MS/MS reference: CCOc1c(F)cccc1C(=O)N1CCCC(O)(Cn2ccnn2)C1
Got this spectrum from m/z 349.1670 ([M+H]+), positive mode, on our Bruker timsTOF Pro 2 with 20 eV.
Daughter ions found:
INTENSE: 167.051 [C9H8FO2+] | MODERATE: 139.020 [C7H4FO2+] / 139.056 [C8H8FO+] / 349.168 [C17H22FN4O3+] | FAINT: 96.081 [C6H10N+] / 165.114 / 250.124 [C14H17FNO2+] / 262.124 [C15H17FNO2+] / 280.135 [C15H19FNO3+] / 321.161
